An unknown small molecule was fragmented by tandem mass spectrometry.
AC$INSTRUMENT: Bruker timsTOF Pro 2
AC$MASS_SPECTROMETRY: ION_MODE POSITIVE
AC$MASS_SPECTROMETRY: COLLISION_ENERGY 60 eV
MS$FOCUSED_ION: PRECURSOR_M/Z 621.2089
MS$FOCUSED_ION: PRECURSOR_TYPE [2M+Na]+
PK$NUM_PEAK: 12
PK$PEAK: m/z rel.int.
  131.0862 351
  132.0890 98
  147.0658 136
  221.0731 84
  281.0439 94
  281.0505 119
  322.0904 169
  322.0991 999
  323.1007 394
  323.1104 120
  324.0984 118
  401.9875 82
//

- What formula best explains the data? C16H17N3OS
- Compound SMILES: O=C(c1cnsn1)N(C1CC1)C1CCCc2ccccc21
